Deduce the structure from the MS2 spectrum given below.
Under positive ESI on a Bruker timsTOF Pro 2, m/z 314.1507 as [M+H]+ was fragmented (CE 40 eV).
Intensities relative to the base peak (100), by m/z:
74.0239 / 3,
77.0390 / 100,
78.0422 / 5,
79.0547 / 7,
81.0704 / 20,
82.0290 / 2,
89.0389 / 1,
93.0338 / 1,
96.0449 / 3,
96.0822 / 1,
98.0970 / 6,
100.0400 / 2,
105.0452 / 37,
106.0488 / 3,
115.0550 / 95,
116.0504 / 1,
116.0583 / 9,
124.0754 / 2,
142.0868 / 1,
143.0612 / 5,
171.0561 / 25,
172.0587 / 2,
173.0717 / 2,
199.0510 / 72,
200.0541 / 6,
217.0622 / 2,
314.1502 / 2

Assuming [M+H]+, subtracting the adduct gives 314.1507 - 1.0073 = 313.1434 Da for the neutral.
Q: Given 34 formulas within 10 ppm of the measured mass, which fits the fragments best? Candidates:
C17H19N3O3 +2.5 ppm, 97%
C12H20ClN7O +5.2 ppm, 85%
C11H20N7O2P +5.8 ppm, 74%
C10H16FN9O2 +7.4 ppm, 92%
C17H19N3O3 explains the most fragment signal, so it is taken as the formula (+2.5 ppm, 10 rings plus double bonds).
So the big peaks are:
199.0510 C11H7N2O2+, loss of C6H13NO
171.0561 C10H7N2O+, loss of C7H13NO2
143.0612 C9H7N2+, loss of C8H13NO3
98.0970 C6H12N+, loss of C11H8N2O3
81.0704 C6H9+, loss of C11H11N3O3
79.0547 C6H7+, loss of C11H13N3O3
77.0390 C6H5+, loss of C11H15N3O3; phenyl
Substructure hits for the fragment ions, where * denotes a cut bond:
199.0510 *C(=O)c1ccc(=O)n(-c2ccccc2)n1
171.0561 *c1ccc(=O)n(-c2ccccc2)n1
98.0970 *C1CCC(C)N(*)C1
79.0547 *c1ccccc1
Compound: CC1CCC(O)CN1C(=O)c1ccc(=O)n(-c2ccccc2)n1; Formula: C17H19N3O3
